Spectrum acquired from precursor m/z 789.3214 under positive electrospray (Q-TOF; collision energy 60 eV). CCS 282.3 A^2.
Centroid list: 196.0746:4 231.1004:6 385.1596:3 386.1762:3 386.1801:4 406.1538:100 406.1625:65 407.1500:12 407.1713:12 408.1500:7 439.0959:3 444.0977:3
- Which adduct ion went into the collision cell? [2M+Na]+
- What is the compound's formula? C21H25N3O2S
- SMILES: CCC(=O)N1CCC(C(=O)Nc2nc(-c3ccc4c(c3)CCCC4)cs2)C1
- Chemical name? 1-propanoyl-N-[4-(5,6,7,8-tetrahydronaphthalen-2-yl)-1,3-thiazol-2-yl]pyrrolidine-3-carboxamide
